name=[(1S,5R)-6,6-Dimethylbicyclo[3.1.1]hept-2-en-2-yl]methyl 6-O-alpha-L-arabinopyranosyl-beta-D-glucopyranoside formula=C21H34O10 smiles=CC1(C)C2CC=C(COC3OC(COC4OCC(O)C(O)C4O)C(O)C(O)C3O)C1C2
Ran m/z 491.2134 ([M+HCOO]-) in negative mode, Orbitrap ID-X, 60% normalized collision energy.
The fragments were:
44.9978 52 CHO2-
59.0135 81 C2H3O2-
71.0135 100 C3H3O2-
73.0292 30 C3H5O2-
85.0291 41 C4H5O2-
89.0242 28 C3H5O3-
101.0241 52 C4H5O3-
113.0243 26 C5H5O3-
